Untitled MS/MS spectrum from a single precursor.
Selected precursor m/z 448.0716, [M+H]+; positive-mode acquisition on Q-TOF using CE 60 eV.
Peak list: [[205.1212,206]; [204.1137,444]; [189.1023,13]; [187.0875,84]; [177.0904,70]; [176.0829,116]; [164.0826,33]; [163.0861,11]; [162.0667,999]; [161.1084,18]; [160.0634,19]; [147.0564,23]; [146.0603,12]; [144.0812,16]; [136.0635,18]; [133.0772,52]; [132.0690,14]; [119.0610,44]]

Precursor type [M+H]+; M(neutral) = 448.0716 - 1.0073 = 447.0643 Da.
341 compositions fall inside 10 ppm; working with C18H17ClF3N3O3S (+2.7 ppm; RDBE 10).
Explaining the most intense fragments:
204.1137 C11H14N3O+, loss of C7H4ClF3O2S
162.0667 C8H8N3O+, loss of C10H10ClF3O2S
Bond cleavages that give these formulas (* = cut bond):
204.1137 *Nc1cc(C(N)=O)ccc1N1CCCC1
The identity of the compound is NC(=O)c1ccc(N2CCCC2)c(NS(=O)(=O)c2ccc(Cl)c(C(F)(F)F)c2)c1, formula C18H17ClF3N3O3S.
A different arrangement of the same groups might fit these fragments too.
